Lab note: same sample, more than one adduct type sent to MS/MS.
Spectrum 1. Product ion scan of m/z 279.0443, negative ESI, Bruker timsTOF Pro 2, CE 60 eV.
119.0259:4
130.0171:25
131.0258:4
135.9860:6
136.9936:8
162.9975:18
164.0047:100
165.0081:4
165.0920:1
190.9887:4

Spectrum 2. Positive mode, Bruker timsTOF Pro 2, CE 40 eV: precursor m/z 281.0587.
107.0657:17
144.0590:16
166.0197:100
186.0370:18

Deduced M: 280.0516 from 279.0443 as [M-H]-, 280.0514 from 281.0587 as [M+H]+.
Neutral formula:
C12H12N2O4S
Which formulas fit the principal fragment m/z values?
from the [M-H]- precursor, 164.0047 C7H4N2OS-, 162.9975 C7H3N2OS-
Inferred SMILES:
COc1ccc2nc(NC(=O)CCC(=O)O)sc2c1
